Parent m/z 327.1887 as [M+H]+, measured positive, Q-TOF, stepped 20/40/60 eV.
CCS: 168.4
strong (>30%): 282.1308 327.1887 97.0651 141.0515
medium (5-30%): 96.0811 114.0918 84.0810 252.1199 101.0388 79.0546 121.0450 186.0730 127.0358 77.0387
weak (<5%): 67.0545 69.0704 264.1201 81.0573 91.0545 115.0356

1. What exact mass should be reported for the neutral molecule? 326.1806
2. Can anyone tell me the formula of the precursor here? C17H25F2N2O2+
3. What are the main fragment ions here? 282.1308 C15H18F2NO2+, 252.1199 C14H16F2NO+, 141.0515 C8H7F2+, 114.0918 C6H12NO+, 101.0388 C8H5+, 97.0651 C6H9O+, 96.0811 C6H10N+, 84.0810 C5H10N+
4. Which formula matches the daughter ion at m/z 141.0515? C8H7F2+
5. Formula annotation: C17H24F2N2O2
6. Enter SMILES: CN(C)C1(CNC(=O)CCc2cccc(F)c2F)CCOCC1
